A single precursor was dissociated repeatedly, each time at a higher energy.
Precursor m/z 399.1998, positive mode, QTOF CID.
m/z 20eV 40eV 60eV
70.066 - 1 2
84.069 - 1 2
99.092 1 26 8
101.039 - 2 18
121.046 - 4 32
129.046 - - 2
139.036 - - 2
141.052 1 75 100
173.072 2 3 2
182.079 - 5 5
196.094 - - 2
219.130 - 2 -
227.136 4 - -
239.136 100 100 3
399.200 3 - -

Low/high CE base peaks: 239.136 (C13H17F2N2+) / 141.052 (C8H7F2+).
{"adduct": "[M+H]+", "fragments": "239.136 C13H17F2N2+; 141.052 C8H7F2+; 99.092 C5H11N2+", "formula": "C22H24F2N4O", "smiles": "c1(CCN2CCN(C(C)c3ccc(F)cc3F)CC2)nc2ccccc2c(=O)[nH]1"}
